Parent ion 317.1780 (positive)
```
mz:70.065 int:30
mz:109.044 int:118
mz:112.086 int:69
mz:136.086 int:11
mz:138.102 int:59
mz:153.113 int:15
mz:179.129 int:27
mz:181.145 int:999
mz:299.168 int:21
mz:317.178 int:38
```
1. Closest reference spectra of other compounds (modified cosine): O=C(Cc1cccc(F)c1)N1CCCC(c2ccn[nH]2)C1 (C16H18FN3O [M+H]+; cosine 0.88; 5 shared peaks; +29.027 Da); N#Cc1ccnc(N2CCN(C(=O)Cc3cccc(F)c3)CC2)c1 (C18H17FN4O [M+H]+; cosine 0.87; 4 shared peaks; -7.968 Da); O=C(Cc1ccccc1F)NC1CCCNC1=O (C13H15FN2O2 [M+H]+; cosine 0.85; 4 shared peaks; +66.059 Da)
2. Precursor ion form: [M+H]+
3. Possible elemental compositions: C16H28O4S (-0.3 ppm), C14H22F2N4O2 (-1.1 ppm), C17H21FN4O (+2.5 ppm), C9H25FN6O3S (+4.5 ppm), C11H23F3N4O3 (-4.7 ppm); 12 CHNOPSFCl formulas within 5 ppm
4. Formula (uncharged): C17H21FN4O
5. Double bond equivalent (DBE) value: 9
6. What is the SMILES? CCn1ccnc1N1CCN(C(=O)Cc2ccc(F)cc2)CC1
7. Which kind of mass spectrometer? Orbitrap ID-X
8. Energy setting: NCE 45%
